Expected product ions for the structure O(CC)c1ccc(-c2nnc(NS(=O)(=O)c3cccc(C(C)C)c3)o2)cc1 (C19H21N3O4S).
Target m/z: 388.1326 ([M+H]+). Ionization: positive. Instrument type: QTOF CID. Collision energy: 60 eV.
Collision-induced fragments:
{Mz: 77.0390 rel_int: 0.11 / Mz: 91.0546 rel_int: 1.00 / Mz: 103.0547 rel_int: 0.10 / Mz: 107.0370 rel_int: 0.29 / Mz: 117.0703 rel_int: 0.13 / Mz: 119.0368 rel_int: 0.13 / Mz: 119.0859 rel_int: 0.12 / Mz: 120.0444 rel_int: 0.11 / Mz: 121.0288 rel_int: 0.32 / Mz: 134.0478 rel_int: 0.97 / Mz: 149.0599 rel_int: 0.12 / Mz: 177.0537 rel_int: 0.34}
Collision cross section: 201.6
